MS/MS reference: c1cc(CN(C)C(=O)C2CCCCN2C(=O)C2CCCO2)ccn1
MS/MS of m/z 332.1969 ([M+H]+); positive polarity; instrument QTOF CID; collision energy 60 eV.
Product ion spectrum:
84.082 100; 107.061 19; 71.050 7; 80.050 5; 122.084 4; 121.077 3
